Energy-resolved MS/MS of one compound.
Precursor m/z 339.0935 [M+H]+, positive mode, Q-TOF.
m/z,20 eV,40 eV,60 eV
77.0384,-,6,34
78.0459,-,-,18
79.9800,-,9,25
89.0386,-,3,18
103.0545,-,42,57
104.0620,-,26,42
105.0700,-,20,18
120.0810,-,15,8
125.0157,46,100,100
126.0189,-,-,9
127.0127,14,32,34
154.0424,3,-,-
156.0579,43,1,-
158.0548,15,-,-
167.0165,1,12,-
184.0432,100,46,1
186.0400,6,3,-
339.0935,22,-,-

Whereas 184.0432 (C8H10NO2S+) is the most intense fragment under gentle conditions, 125.0157 (C7H6Cl+) prevails under harsh ones.
{"fragments": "184.0432 C8H10NO2S+; 167.0165 C8H7O2S+; 156.0579 C8H11ClN+; 125.0157 C7H6Cl+; 120.0810 C8H10N+; 105.0700 C8H9+; 104.0620 C8H8+; 103.0545 C8H7+", "formula": "C16H19ClN2O2S", "smiles": "CC(c1cccc(S(N)(=O)=O)c1)N(C)Cc1ccc(Cl)cc1"}
